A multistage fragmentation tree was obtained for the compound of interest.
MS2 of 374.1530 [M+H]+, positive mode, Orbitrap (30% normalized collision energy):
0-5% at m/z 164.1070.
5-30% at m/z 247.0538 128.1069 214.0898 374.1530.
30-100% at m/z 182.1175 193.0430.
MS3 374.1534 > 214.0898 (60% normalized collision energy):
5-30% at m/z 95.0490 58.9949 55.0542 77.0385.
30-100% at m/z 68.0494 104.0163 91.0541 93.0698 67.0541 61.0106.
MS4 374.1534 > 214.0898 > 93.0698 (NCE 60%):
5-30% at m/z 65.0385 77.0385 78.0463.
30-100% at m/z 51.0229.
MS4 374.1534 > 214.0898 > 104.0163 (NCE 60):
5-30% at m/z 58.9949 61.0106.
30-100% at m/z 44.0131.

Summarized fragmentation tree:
C19H24N3O3S+ -(C9H8N2O)-> C10H16NO2S+ -(C3H7NO2S)-> C7H9+
C19H24N3O3S+ -(C9H8N2O)-> C10H16NO2S+ -(C7H10O)-> C3H6NOS+
Chemical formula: C19H23N3O3S. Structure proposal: O=C(CCSCc1nc(=O)c2ccccc2[nH]1)N1C2CCC1CC(O)C2.
